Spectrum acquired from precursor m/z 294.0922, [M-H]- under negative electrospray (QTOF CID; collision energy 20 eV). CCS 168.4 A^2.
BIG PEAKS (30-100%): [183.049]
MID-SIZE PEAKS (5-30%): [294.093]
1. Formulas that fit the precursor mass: C13H17N3O3S (+1.4 ppm), C11H22NO4PS (-4.2 ppm), C8H18ClN7OS (+4.3 ppm), C15H15F2NO3 (-8.6 ppm); 35 CHNOPSFCl formulas within 10 ppm
2. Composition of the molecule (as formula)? C13H17N3O3S
3. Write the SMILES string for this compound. CCn1c(O)nnc1S(=O)(=O)CCCc1ccccc1
